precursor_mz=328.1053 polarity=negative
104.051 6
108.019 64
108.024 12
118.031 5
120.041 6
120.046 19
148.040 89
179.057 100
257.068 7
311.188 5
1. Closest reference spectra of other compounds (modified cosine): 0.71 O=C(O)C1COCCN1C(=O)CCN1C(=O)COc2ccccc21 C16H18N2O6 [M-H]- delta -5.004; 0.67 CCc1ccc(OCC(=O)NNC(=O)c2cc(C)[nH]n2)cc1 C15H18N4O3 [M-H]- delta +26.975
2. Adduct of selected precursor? [M-H]-
3. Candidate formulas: C15H15N5O4 (+0.5 ppm), C13H20FN5S2 (-5.6 ppm), C15H16ClN7 (-9.1 ppm); 53 CHNOPSFCl formulas within 10 ppm
4. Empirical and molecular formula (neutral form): C15H15N5O4
5. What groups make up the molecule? amide; benzene ring; pyrazole
6. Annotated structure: NC(=O)CCn1ccc(NC(=O)Cn2c(=O)oc3ccccc32)n1
7. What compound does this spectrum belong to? 3-{3-[2-(2-oxo-2,3-dihydro-1,3-benzoxazol-3-yl)acetamido]-1H-pyrazol-1-yl}propanamide
8. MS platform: Bruker timsTOF Pro 2
9. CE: 20 eV
10. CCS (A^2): 195.0
